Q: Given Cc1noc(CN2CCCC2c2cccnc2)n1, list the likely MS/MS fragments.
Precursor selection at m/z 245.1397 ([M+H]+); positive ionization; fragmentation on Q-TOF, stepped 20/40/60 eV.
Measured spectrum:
**LOW [below 5%]** 82.0659,92.0504,245.1401
**MID [5-30%]** 80.0503,117.0578,130.0657,132.0811
**HIGH [above 30% of base peak]** 161.1086
CCS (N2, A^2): 154.4
